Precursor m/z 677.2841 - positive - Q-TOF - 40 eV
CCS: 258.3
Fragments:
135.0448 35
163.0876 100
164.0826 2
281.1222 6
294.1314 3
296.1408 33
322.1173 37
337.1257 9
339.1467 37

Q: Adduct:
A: [2M+H]+
Q: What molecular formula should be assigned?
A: C18H18N4O3
Q: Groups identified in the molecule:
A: amide; methoxy; aniline nitrogen; benzene ring
Q: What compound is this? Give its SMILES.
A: COc1ccc(-c2nc(CNc3ccc(C(N)=O)c(C)c3)no2)cc1
